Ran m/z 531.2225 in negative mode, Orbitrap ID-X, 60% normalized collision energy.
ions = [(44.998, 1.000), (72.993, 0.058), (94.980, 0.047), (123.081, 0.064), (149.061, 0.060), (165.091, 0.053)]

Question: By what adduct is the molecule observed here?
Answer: [M+HCOO]-
Question: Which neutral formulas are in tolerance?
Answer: C26H29F3N4O2 (+0.1 ppm), C17H32F2N6O8 (-1.4 ppm), C27H34O8 (-2.2 ppm); 113 CHNOPSFCl formulas within 5 ppm
Question: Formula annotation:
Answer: C27H34O8
Question: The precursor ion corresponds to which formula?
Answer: C28H35O10-
Question: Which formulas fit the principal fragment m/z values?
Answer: 165.091 C10H13O2-, 149.061 C9H9O2-, 123.081 C8H11O-, 72.993 C2HO3-, 44.998 CHO2-
Question: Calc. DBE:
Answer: 11
Question: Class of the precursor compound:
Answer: Lipids and lipid-like molecules > Prenol lipids > Triterpenoids
Question: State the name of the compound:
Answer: Methyl 6-hydroxyangolensate
Question: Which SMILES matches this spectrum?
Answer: C=C1C2CCC3(C)C(c4ccoc4)OC(=O)CC13OC1CC(=O)C(C)(C)C(C(O)C(=O)OC)C12C
Question: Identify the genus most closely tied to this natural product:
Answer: Khaya
